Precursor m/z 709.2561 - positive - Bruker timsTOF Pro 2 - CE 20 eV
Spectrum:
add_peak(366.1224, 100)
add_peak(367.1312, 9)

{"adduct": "[2M+Na]+", "neutral_mass": "343.1332", "formula": "C18H18FN3O3", "fragments": "366.1224 C18H18FN3NaO3+"}
